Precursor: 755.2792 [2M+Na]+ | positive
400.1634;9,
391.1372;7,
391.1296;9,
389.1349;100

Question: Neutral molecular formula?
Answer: C17H23ClN4O3
Question: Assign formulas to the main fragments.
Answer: 389.1349 C17H23ClN4NaO3+
Question: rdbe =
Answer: 8
Question: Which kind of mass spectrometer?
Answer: Bruker timsTOF Pro 2
Question: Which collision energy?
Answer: 40 eV
Question: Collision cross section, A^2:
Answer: 264.7
